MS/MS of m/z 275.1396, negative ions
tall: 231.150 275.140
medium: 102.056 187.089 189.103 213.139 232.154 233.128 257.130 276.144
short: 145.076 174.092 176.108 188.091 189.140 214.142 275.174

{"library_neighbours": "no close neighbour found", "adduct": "[M-H]-", "neutral_mass": "276.1474", "candidate_formulas": "C10H21ClN6O (+1.2 ppm), C15H20N2O3 (-1.9 ppm), C8H20N8OS (-4.4 ppm), C14H25ClO3 (-8.5 ppm); 14 CHNOPSFCl formulas within 10 ppm", "formula": "C15H20N2O3", "neutral_losses": "H2O (water) to 257.130, C2H2O (ketene) to 233.128, CO2 (carbon dioxide) to 231.150", "smiles": "CCC(C(=O)O)N1CCc2c(cccc2NC(C)=O)C1", "name": "2-(5-acetamido-1,2,3,4-tetrahydroisoquinolin-2-yl)butanoic acid", "instrument": "Bruker timsTOF Pro 2", "collision_energy": "20 eV", "ccs": "184.5"}
